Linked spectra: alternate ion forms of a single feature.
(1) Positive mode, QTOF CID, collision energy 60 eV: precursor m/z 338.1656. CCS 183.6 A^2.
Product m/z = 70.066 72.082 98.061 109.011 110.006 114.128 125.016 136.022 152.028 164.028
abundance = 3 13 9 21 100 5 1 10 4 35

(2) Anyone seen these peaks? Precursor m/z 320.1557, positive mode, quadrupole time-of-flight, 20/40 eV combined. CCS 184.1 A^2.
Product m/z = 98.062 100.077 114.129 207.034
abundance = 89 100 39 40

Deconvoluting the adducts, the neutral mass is 337.1583 from 338.1656 as [M+H]+, 337.1590 from 320.1557 as [M+H-H2O]+.
{"formula": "C15H23N5O2S", "fragments": "from the [M+H-H2O]+ precursor, 207.034 C8H7N4OS+, 114.129 C7H16N+, 100.077 C5H10NO+, 98.062 C5H8NO+", "smiles": "CC(C)N(CC(C)(C)O)C(=O)NCc1nc(-c2cccs2)n[nH]1"}
